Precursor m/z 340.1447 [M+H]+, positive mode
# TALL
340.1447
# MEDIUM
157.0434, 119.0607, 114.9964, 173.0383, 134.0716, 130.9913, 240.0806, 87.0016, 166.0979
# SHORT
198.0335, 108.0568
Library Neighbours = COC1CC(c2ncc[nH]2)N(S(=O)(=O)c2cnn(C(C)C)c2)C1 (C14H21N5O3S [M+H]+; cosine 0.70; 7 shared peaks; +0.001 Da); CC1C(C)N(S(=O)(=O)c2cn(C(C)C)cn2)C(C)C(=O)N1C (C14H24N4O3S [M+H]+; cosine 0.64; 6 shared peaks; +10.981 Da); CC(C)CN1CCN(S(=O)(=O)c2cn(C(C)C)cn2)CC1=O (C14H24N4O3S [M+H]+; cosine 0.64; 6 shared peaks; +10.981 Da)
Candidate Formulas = C11H22FN5O4S (-0.7 ppm), C22H17N3O (+0.8 ppm), C14H21N5O3S (+2.7 ppm), C15H22N3O4P (+7.8 ppm), C19H21N3OS (-9.2 ppm); 50 CHNOPSFCl formulas within 10 ppm
Formula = C14H21N5O3S
Fragments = 157.0434 C6H9N2OS+, 119.0607 C7H7N2+, 114.9964 C3H3N2OS+
Groups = methoxy, sulfonamide, pyrrolidine, imidazole
Smiles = COC1CC(c2ncc[nH]2)N(S(=O)(=O)c2cn(C(C)C)cn2)C1
Instrument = Bruker timsTOF Pro 2
Collision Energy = 20/40/60 eV combined
Ccs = 177.8
